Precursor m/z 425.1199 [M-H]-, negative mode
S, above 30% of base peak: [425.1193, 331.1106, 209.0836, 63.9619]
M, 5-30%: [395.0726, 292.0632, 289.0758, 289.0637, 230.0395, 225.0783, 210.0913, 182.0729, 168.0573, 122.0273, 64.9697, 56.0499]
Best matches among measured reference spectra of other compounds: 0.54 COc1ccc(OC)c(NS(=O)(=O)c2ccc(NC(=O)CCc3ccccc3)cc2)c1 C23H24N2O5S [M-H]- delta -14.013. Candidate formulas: C21H23N4O2PS (-1.8 ppm), C23H24ClN2O2P (+1.8 ppm), C19H26N2O5S2 (-2.7 ppm), C16H28Cl2N4O3S (+3.0 ppm); 120 CHNOPSFCl formulas within 5 ppm. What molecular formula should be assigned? C19H26N2O5S2. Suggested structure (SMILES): COc1ccc(-c2ccc(S(=O)(=O)NC(C)C)cc2)c(S(=O)(=O)NC(C)C)c1. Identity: N~2~,N~4~'-diisopropyl-4-methoxy[1,1'-biphenyl]-2,4'-disulfonamide. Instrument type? Orbitrap ID-X, MSn scans merged into one pseudo-MS2. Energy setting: merged NCE 20/40/45/60.
